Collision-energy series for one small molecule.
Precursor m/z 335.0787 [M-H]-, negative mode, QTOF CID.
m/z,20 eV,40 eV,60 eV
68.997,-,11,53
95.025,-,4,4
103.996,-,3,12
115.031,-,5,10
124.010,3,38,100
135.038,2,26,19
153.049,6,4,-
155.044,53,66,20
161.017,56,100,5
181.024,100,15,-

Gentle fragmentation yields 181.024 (C5H4F3N2O2-) as the main ion, while stronger fragmentation makes 124.010 (C5H4N2S-) the main ion.
What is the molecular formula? C12H15F3N4O2S. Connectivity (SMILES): CCSc1ccc(NC(=O)NCC(=O)NCC(F)(F)F)cn1. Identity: 2-({[6-(ethylsulfanyl)pyridin-3-yl]carbamoyl}amino)-N-(2,2,2-trifluoroethyl)acetamide.
